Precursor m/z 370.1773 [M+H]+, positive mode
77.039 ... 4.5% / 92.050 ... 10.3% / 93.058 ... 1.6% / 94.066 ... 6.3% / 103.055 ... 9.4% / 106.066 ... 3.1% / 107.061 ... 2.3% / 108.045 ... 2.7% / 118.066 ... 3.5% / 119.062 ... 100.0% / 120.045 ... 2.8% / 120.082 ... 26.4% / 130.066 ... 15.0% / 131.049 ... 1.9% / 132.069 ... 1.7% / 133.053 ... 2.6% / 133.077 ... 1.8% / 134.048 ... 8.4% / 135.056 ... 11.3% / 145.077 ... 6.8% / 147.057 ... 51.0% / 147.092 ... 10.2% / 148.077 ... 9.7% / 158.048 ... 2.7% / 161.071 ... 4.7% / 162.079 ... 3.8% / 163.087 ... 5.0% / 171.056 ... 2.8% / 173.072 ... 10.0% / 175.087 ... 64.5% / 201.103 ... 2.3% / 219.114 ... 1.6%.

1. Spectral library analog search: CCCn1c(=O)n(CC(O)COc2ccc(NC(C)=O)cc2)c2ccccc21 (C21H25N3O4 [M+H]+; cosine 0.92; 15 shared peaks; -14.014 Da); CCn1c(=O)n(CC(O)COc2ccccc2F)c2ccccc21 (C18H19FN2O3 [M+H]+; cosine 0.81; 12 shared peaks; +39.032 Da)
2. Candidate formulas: C20H23N3O4 (+3.2 ppm), C11H28N7O3PS (-3.2 ppm), C16H27F3NO3P (+5.3 ppm), C25H23NO2 (-7.7 ppm), C20H26ClF2NO (+7.9 ppm); 65 CHNOPSFCl formulas within 10 ppm
3. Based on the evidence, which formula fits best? C20H23N3O4
4. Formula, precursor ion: C20H24N3O4+
5. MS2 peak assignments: 175.087 C10H11N2O+; 147.057 C8H7N2O+; 119.062 C7H7N2+
6. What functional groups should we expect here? amide; alcohol; benzene ring; imidazole
7. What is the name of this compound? N-{4-[3-(3-ethyl-2-oxo-2,3-dihydro-1H-1,3-benzodiazol-1-yl)-2-hydroxypropoxy]phenyl}acetamide
8. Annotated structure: CCn1c(=O)n(CC(O)COc2ccc(NC(C)=O)cc2)c2ccccc21
9. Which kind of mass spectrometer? Bruker timsTOF Pro 2
10. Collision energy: 60 eV
11. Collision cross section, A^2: 181.5
